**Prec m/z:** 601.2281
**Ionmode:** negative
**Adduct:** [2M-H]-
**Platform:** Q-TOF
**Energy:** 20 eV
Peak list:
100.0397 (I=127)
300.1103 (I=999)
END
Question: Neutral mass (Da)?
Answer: 301.1175
Question: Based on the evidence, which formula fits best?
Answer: C14H15N5O3
Question: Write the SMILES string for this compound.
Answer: O=C(O)C1CN(C(=O)NCc2ccnc(-n3cccn3)c2)C1
